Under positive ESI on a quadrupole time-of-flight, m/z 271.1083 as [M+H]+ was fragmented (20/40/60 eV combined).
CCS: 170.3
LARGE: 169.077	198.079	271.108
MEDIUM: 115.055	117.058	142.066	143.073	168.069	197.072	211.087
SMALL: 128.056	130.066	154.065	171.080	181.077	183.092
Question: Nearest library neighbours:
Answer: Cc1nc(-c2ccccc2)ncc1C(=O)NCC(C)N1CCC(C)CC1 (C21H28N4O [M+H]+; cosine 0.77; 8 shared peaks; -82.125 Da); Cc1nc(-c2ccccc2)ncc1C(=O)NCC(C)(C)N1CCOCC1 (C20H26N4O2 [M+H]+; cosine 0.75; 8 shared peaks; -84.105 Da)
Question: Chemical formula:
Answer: C15H14N2O3
Question: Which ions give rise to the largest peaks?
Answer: 211.087 C13H11N2O+, 198.079 C12H10N2O+, 197.072 C12H9N2O+, 169.077 C11H9N2+, 115.055 C9H7+
Question: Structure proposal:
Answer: COC(=O)COc1ccc(C=Cc2ccncn2)cc1
